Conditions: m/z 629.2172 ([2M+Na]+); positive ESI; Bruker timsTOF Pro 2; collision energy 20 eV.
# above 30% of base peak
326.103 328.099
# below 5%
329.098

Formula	C16H18ClN3O
